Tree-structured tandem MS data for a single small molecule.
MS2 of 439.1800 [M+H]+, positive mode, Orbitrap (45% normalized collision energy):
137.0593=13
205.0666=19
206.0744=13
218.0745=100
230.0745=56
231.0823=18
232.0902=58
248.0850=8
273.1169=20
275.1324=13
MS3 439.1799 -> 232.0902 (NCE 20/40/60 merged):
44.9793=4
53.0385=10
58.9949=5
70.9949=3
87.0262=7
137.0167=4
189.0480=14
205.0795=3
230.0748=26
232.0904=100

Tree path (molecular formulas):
C23H27N4O3S+ -(C11H13NO3)-> C12H14N3S+
Which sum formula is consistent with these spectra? C23H26N4O3S
2D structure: s1c(-c2ccc(N3CCN(C(=O)COc4ccc(OC)cc4)CC3)nc2)nc(C)c1C
Title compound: 1-{4-[5-(4,5-DIMETHYL-1,3-THIAZOL-2-YL)PYRIDIN-2-YL]PIPERAZIN-1-YL}-2-(4-METHOXYPHENOXY)ETHAN-1-ONE
